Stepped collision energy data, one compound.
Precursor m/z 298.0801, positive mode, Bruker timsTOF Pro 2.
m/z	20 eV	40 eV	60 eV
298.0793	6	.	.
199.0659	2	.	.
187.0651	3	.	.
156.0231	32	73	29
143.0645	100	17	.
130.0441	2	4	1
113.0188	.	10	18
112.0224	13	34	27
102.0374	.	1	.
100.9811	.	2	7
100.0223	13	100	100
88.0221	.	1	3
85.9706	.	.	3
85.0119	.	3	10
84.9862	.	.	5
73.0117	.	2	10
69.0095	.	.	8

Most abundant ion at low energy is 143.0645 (C6H11N2S+); at high energy it is 100.0223 (C4H6NS+).
Adduct	[M+H]+
Formula	C11H15N5OS2
Smiles	CCc1nnc(NC(=O)N(C)Cc2scnc2C)s1
